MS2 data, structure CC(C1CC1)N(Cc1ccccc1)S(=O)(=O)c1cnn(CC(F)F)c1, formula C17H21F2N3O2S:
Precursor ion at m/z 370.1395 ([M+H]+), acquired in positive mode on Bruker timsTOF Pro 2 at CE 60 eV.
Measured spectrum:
```
[91.055, 100]
[92.031, 12]
[132.050, 7]
[133.057, 5]
[195.003, 4]
[65.038, 3]
[117.071, 3]
[104.032, 3]
[93.044, 2]
```
CCS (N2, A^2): 178.4
